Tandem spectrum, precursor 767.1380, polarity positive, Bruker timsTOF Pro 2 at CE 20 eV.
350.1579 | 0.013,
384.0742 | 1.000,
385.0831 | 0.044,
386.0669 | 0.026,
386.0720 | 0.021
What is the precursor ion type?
[2M+H]+
Formula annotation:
C15H12F3N5O2S
